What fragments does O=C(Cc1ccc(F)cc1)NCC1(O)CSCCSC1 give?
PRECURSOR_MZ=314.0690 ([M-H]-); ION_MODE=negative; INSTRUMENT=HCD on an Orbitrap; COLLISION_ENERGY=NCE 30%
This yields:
strong (>30%): 58.9955 208.0768
medium (5-30%): 41.9980 100.0220 220.0769 236.0540 254.0647 268.0260
